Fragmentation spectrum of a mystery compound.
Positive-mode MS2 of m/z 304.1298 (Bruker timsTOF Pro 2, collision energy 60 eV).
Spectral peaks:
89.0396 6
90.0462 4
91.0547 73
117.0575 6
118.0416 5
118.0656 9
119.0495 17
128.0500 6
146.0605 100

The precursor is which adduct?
[M+H]+
Proposed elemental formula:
C15H17N3O4
What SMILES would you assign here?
NC(=O)C1CN(C(=O)CN2Cc3ccccc3C2=O)CCO1
